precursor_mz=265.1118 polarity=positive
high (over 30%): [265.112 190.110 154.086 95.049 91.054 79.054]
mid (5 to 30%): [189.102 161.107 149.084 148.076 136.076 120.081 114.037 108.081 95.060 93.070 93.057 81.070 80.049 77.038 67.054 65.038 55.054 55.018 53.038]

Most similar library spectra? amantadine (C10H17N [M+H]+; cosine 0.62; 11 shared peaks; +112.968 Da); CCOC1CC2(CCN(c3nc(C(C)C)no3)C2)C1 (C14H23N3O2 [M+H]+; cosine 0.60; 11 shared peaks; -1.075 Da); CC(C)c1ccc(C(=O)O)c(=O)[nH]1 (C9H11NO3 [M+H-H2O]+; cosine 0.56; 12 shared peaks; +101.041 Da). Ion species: [M+H]+. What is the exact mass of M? 264.1045. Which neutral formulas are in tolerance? C6H15F3N4O4 (-0.1 ppm), C12H16N4OS (+0.2 ppm), C12H22ClO2P (-0.3 ppm), C9H14F2N4O3 (+4.3 ppm); 8 CHNOPSFCl formulas within 5 ppm. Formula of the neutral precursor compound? C12H16N4OS. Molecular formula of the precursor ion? C12H17N4OS+. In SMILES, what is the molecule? CSCc1cn(Cc2noc3c2CCCC3)nn1. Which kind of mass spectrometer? Orbitrap ID-X. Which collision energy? NCE 15/20/30/60 merged.
